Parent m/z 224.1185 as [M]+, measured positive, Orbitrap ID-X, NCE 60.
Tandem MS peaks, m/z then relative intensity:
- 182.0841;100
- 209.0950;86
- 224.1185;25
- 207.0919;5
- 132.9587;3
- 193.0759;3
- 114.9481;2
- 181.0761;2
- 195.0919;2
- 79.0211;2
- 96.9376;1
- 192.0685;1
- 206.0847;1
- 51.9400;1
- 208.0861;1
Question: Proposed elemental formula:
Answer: C14H14N3+
Question: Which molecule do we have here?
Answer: 3,6-Diamino-10-methylacridinium
Question: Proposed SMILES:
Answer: C[n+]1c2cc(N)ccc2cc2ccc(N)cc21
